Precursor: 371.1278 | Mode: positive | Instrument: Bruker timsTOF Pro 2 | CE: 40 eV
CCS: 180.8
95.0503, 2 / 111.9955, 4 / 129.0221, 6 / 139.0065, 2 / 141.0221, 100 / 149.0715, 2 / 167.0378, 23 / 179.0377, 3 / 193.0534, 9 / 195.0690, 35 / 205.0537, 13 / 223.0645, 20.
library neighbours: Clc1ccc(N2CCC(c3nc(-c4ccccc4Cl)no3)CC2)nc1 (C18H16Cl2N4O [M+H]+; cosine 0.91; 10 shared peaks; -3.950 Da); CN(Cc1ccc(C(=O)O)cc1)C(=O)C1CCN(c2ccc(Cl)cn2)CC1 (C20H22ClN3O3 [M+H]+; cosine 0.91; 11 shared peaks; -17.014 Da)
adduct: [M+H]+
formula: C19H19ClN4O2
precursor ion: C19H20ClN4O2+
smiles: Clc1ccc(N2CCC(c3nc(-c4ccc(OC)cc4)no3)CC2)nc1
name: 5-chloro-2-{4-[3-(4-methoxyphenyl)-1,2,4-oxadiazol-5-yl]piperidin-1-yl}pyridine
